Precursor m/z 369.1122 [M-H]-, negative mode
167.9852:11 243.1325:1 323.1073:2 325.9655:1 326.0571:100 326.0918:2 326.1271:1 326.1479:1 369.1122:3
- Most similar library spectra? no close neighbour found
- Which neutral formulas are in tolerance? C11H20ClF5N4O2 (0.0 ppm), C19H19ClN4O2 (-0.5 ppm), C19H27ClOS2 (+0.8 ppm); 59 CHNOPSFCl formulas within 5 ppm
- Give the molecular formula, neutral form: C19H19ClN4O2
- Precursor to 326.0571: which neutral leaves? C3H7
- SMILES: CCCOc1ccc(NC(=O)c2cncc(-c3cnn(C)c3)c2)cc1Cl
- Which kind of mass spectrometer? Orbitrap ID-X
- Collision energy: NCE 30
